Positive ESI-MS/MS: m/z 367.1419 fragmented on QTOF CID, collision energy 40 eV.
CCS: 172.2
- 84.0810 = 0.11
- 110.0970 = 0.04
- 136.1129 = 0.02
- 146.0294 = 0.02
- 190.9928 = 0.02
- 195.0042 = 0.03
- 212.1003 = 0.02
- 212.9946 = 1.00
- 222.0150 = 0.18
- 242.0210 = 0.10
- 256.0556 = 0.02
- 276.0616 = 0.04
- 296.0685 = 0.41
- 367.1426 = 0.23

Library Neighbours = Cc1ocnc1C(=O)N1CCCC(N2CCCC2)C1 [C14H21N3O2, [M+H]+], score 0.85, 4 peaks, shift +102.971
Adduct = [M+H]+
Formula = C14H21F3N4O2S
Smiles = Cn1cc(S(=O)(=O)N2CCCC2CN2CCCC2)c(C(F)(F)F)n1
Name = 1-methyl-4-({2-[(pyrrolidin-1-yl)methyl]pyrrolidin-1-yl}sulfonyl)-3-(trifluoromethyl)-1H-pyrazole
